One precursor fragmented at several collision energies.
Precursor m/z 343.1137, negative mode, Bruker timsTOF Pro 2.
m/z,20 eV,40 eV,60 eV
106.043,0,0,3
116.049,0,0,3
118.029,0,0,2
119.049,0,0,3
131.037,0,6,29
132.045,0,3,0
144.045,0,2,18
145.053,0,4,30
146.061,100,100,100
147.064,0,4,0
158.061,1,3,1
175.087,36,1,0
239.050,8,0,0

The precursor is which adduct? [M-H]-. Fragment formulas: 175.087 C10H11N2O-, 146.061 C9H8NO-, 145.053 C9H7NO-, 144.045 C9H6NO-, 131.037 C8H5NO-. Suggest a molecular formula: C18H20N2O3S. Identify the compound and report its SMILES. Cc1cccc2oc(CCNS(=O)(=O)CCc3ccccc3)nc12.
